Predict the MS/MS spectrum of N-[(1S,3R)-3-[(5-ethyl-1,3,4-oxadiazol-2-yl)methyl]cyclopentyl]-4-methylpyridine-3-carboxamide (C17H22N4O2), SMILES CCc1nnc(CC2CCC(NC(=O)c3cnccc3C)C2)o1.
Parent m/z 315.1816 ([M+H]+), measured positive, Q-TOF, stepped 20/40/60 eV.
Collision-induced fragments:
major (over 30%) | 92.050 120.045 315.182
moderate (5 to 30%) | 179.118
minor (up to 5%) | 196.145
